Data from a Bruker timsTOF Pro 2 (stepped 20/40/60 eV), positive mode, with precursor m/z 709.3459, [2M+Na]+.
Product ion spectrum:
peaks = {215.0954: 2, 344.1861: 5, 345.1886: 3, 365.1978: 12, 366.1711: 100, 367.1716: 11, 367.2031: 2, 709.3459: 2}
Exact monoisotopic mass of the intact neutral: 343.1784. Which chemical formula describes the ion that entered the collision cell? C40H50N2NaO8+. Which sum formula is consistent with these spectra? C20H25NO4. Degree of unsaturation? 9. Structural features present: amide; alcohol; methoxy; benzene ring; piperidine; furan. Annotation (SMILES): C1(O)CCC2(CC1)CCN(C(=O)c1cc3cccc(OC)c3o1)CC2. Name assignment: 3-(7-methoxy-1-benzofuran-2-carbonyl)-3-azaspiro[5.5]undecan-9-ol.
